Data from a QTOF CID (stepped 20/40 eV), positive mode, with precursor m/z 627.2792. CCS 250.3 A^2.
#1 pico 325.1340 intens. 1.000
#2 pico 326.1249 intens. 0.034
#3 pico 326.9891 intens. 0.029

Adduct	[2M+Na]+
Neutral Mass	302.1453
Formula	C17H22N2OS
